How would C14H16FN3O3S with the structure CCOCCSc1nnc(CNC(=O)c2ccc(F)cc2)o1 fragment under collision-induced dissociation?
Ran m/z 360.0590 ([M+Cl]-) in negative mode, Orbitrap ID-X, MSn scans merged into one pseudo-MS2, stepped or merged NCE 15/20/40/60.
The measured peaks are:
# >30%
41.9982, 324.0822, 360.0594
# 5-30%
43.0188, 105.0381, 173.0384
# <5%
45.0345
